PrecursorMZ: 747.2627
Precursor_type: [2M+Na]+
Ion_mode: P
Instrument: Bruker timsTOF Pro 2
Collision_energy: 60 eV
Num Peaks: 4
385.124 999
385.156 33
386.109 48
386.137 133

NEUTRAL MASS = 362.1354
FORMULA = C18H17F3N4O
FRAGMENTS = 385.124 C18H17F3N4NaO+
RDBE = 11
